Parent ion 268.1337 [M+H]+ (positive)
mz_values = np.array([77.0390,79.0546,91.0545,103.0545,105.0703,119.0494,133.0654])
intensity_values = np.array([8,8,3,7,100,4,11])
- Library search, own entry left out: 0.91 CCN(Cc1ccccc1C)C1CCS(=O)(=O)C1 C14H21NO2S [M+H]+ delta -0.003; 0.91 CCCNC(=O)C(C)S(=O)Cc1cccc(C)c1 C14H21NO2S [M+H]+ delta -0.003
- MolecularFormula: C17H17NO2
- Give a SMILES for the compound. Cc1ccccc1C(=O)NCc1ccc2c(c1)COC2
- Instrument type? Bruker timsTOF Pro 2
- Collision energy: 40 eV
- Collision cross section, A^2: 168.1
